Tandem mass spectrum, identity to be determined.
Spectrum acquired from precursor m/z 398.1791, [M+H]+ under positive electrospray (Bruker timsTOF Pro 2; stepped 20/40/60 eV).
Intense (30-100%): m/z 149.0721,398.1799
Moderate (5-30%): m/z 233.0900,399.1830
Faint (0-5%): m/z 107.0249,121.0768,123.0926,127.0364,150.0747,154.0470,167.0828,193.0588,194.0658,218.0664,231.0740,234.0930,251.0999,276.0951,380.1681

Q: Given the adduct [M+H]+, what is the neutral mass? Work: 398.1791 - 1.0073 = 397.1718 Da.
90 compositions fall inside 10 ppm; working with C21H21F2N5O (+1.0 ppm; RDBE 13).
What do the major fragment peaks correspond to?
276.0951 C14H12F2N3O+, loss of C7H10N2
233.0900 C13H11F2N2+, loss of C8H11N3O
194.0658 C10H8F2N2+, loss of C11H14N3O
149.0721 C8H9N2O+, loss of C13H13F2N3
107.0249 C5H3N2O+, loss of C16H19F2N3
It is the C21H21F2N5O compound drawn as O=C(NC1CCc2nc(-c3ccc(F)cc3F)cn2C1)c1cn2c(n1)CCCC2.
